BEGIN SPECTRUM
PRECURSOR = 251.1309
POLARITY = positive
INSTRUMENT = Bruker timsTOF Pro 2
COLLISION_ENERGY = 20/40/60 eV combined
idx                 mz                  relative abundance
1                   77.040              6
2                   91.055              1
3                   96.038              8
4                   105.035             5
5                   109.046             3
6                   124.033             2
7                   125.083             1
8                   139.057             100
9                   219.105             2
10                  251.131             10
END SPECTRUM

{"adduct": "[M+H]+", "fragments": "139.057 C8H8FO+, 105.035 C7H5O+, 96.038 C6H5F+", "formula": "C12H15FN4O", "groups": "methoxy, aniline nitrogen, benzene ring, aryl fluoride", "name": "N-[(3-fluoro-4-methoxyphenyl)methyl]-1,3-dimethyl-1H-1,2,4-triazol-5-amine", "smiles": "COc1ccc(CNc2nc(C)nn2C)cc1F"}
